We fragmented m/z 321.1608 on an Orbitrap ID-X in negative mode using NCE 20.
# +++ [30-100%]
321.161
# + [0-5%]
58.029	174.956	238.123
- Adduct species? [M-H]-
- Calc. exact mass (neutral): 322.1681
- Which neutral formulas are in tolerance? C20H22N2O2 (-0.2 ppm), C12H24ClFN6O (-1.1 ppm), C10H20F2N8O2 (+1.1 ppm), C17H23FN2O3 (-3.7 ppm), C13H19FN8O (+4.6 ppm); 14 CHNOPSFCl formulas within 5 ppm
- State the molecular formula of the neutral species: C20H22N2O2
- Give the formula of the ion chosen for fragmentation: C20H21N2O2-
- Assigned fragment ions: 238.123 C16H16NO-
- Annotation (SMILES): O=C(CCc1ccccc1)Nc1ccc(CC(=O)NC2CC2)cc1
